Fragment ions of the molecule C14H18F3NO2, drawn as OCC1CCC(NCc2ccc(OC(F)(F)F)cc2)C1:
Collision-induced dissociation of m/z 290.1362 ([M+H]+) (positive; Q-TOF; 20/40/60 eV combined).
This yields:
|m/e|INTENSITY|annotation|
|:-:|:-:|:-:|
|68.9953|7|CF3+|
|83.0297|3||
|109.0452|17||
|175.0370|100|C8H6F3O+|
|290.1368|36|C14H19F3NO2+|
CCS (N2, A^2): 166.7
